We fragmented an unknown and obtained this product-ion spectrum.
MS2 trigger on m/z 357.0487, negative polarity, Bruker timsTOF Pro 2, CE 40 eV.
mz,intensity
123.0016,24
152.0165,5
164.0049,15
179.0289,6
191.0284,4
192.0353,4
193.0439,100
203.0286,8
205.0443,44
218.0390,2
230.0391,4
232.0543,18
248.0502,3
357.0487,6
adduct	[M-H]-
precursor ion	C16H13N4O2S2-
fragments	205.0443 C10H9N2OS-, 193.0439 C9H9N2OS-, 123.0016 C5H3N2S-
formula	C16H14N4O2S2
rdbe	12
groups	thiophene, pyrimidine
name	5,6-dimethyl-2-{2-[3-(thiophen-2-yl)-1,2,4-oxadiazol-5-yl]ethyl}-1H,4H-thieno[2,3-d]pyrimidin-4-one
smiles	Cc1sc2[nH]c(CCc3nc(-c4cccs4)no3)nc(=O)c2c1C
